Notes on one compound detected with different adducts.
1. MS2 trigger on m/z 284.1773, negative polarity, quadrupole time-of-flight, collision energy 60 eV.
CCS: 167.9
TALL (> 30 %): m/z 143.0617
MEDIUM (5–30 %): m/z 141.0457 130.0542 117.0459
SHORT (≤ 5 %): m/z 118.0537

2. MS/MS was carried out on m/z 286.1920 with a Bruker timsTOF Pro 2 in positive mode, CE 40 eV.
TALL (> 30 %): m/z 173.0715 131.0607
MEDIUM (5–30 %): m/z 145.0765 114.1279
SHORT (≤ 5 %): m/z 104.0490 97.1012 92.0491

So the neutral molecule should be 285.1846 from 284.1773 as [M-H]-, 285.1847 from 286.1920 as [M+H]+.
Question: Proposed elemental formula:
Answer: C17H23N3O
Question: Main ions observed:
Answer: from the [M-H]- precursor, 143.0617 C9H7N2-, 130.0542 C8H6N2-, 117.0459 C7H5N2-
Question: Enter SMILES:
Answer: CCC1CCCCN1C(=O)CCc1nc2ccccc2[nH]1
Question: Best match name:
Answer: 3-(1H-1,3-benzodiazol-2-yl)-1-(2-ethylpiperidin-1-yl)propan-1-one
